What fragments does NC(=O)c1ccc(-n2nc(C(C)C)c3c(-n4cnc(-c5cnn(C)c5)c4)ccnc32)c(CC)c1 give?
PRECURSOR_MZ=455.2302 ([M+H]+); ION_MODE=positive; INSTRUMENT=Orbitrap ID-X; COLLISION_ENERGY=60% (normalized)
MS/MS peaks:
m/z 68.0493 (14); m/z 81.0446 (11) <C4H5N2+>; m/z 95.0602 (100); m/z 105.0446 (57); m/z 107.0602 (8); m/z 108.0554 (10); m/z 122.0711 (64); m/z 148.0747 (9); m/z 149.0821 (23) <C7H9N4+>; m/z 234.1031 (17); m/z 249.0782 (15); m/z 263.0929 (10) <C15H11N4O+>; m/z 264.1011 (14); m/z 277.1092 (59) <C16H13N4O+>; m/z 291.1252 (16) <C17H15N4O+>; m/z 368.1626 (9) <C21H18N7+>; m/z 396.1576 (12) <C22H18N7O+>; m/z 414.2043 (10); m/z 439.2003 (40) <C24H23N8O+>; m/z 455.2320 (35) <C25H27N8O+>
